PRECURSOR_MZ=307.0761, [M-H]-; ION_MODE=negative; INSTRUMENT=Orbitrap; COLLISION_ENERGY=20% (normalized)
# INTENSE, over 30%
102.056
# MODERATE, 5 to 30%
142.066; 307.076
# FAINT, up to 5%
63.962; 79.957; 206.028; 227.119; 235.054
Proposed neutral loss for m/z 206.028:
C4H7NO2
Neutral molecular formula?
C14H16N2O4S
Degree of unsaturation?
8
Q: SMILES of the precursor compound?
CC(C(=O)O)N(C)S(=O)(=O)Cc1cccc2cccnc12
